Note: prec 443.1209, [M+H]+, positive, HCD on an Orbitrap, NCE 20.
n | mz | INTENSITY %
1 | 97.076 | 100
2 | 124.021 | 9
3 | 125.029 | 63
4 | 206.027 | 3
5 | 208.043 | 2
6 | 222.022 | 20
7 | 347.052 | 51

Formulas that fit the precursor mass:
C21H22N4O3S2 (+0.7 ppm), C17H25ClF2N2O5S (-1.0 ppm), C13H23F4N2O8P (+1.8 ppm); 160 CHNOPSFCl formulas within 5 ppm
State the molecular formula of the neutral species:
C21H22N4O3S2
Top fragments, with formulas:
347.052 C16H15N2O3S2+; 125.029 C6H7NS+; 97.076 C5H9N2+
What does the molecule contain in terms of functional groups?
sulfonamide, benzene ring, thiophene, pyrazole
What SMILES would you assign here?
Cc1cc(C)n(C(CNS(=O)(=O)c2ccc(-c3coc(C)n3)cc2)c2cccs2)n1
